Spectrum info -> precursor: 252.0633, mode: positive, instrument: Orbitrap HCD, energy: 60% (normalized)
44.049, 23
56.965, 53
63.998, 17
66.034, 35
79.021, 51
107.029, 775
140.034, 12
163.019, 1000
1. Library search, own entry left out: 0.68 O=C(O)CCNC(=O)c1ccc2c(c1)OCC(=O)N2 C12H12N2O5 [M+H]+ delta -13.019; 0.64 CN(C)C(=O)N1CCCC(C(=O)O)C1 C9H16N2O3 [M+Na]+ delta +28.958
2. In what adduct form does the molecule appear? [M+Na]+
3. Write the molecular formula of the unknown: C13H11NO3
